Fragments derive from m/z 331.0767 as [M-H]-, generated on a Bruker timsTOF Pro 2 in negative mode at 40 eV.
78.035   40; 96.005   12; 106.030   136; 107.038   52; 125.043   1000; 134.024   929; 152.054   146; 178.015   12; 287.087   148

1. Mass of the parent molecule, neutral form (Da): 332.0831
2. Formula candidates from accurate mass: C16H16N2O4S (+2.7 ppm), C12H20F3O3PS (+5.1 ppm), C11H22FO6PS (-5.7 ppm), C7H15F3N8S2 (+8.0 ppm), C20H8N6 (+8.8 ppm); 89 CHNOPSFCl formulas within 10 ppm
3. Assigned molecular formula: C16H16N2O4S
4. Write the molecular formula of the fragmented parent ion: C16H15N2O4S-
5. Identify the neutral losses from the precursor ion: CO2 (carbon dioxide) to 287.087
6. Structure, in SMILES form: O=C(O)c1cc(NC(=O)c2scnc2C2CCCC2)ccc1O
